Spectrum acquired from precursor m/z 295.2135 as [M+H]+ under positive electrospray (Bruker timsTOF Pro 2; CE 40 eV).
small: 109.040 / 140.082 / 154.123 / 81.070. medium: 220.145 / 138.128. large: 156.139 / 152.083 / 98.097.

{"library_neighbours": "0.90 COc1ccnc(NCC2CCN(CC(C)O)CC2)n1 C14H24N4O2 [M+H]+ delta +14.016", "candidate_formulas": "C8H26N10S (-0.1 ppm), C15H26N4O2 (+2.2 ppm), C12H30N4O2S (-9.3 ppm); 9 CHNOPSFCl formulas within 10 ppm", "formula": "C15H26N4O2", "precursor_ion": "C15H27N4O2+", "smiles": "COc1ccnc(N(C)CC2CCN(CC(C)O)CC2)n1"}
